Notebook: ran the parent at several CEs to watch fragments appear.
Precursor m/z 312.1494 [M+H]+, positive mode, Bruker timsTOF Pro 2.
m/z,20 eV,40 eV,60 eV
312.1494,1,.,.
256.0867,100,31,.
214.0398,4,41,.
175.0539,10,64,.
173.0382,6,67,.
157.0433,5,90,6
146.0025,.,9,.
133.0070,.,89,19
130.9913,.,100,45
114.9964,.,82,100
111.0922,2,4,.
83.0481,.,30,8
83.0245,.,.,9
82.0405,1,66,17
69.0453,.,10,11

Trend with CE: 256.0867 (C9H14N5O2S+) dominant early, 114.9964 (C3H3N2OS+) dominant late.
1. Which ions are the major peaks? 256.0867 C9H14N5O2S+, 214.0398 C6H8N5O2S+, 175.0539 C6H11N2O2S+, 173.0382 C6H9N2O2S+, 157.0433 C6H9N2OS+, 133.0070 C3H5N2O2S+, 130.9913 C3H3N2O2S+, 114.9964 C3H3N2OS+
2. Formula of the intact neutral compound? C13H21N5O2S
3. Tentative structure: CC(C)n1cc(S(=O)(=O)Nc2cnn(C(C)(C)C)c2)cn1
4. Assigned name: N-(1-tert-butyl-1H-pyrazol-4-yl)-1-(propan-2-yl)-1H-pyrazole-4-sulfonamide
